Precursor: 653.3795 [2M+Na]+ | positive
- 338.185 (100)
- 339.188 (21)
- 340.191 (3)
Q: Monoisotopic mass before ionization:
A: 315.1947
Q: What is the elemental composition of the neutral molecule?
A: C18H25N3O2
Q: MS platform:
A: Bruker timsTOF Pro 2
Q: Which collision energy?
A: 20/40/60 eV combined
Q: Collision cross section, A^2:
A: 246.8
